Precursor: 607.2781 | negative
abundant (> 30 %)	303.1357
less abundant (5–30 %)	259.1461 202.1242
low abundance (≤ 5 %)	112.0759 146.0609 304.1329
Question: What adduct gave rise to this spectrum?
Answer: [2M-H]-
Question: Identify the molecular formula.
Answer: C16H20N2O4
Question: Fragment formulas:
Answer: 303.1357 C16H19N2O4-; 259.1461 C15H19N2O2-; 202.1242 C13H16NO-
Question: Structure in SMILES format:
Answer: O=C(O)CNC(=O)c1ccc(CNC(=O)C2CCCC2)cc1
Question: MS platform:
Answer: Bruker timsTOF Pro 2
Question: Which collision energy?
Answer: stepped 20/40/60 eV
Question: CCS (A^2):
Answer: 247.1
